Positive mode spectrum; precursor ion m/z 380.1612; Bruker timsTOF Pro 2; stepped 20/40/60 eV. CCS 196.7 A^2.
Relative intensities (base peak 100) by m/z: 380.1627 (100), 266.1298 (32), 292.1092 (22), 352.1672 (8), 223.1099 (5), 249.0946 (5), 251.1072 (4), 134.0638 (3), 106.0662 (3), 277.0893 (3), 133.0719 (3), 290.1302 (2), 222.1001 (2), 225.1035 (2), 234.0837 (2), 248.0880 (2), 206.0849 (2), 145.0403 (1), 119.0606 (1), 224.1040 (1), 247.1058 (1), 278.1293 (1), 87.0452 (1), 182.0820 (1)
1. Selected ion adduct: [M+H]+
2. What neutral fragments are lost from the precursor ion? CO (carbon monoxide) to 352.1672
3. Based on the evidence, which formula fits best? C21H21N3O4
4. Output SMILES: COc1cccc(-c2cc(NC(=O)C3COCCO3)n(-c3ccccc3)n2)c1
